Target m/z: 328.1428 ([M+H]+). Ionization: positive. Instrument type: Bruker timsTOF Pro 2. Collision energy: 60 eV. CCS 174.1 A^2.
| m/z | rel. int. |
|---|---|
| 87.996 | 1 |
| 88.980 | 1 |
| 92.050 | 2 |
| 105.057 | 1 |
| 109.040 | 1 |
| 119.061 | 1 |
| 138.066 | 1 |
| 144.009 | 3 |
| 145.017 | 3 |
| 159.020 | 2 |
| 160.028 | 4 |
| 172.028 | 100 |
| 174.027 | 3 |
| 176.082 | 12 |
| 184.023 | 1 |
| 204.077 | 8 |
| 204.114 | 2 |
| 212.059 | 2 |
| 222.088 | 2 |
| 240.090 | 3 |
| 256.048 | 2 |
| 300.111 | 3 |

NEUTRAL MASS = 327.1350
PRECURSOR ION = C15H23ClN3O3+
FRAGMENTS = 240.090 C11H15ClN3O+, 204.077 C10H10N3O2+, 176.082 C9H10N3O+, 172.028 C6H7ClN3O+, 160.028 C5H7ClN3O+
FORMULA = C15H22ClN3O3
RDBE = 6
GROUPS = ester; pyrrolidine; aryl chloride
SMILES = CCOC(=O)C1(C(C)C)CCN(c2cnn(C)c(=O)c2Cl)C1
